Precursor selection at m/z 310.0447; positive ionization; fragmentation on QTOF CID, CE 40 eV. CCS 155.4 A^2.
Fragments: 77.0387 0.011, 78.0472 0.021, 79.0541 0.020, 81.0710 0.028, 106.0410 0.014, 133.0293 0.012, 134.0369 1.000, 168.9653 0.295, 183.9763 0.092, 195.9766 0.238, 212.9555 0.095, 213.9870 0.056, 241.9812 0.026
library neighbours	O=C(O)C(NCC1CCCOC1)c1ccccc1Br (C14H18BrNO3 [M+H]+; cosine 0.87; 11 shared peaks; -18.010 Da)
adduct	[M+H]+
neutral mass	309.0364
formula	C14H16BrNO2
smiles	O=C(O)C(c1ccccc1Br)N1CCC2CC2C1
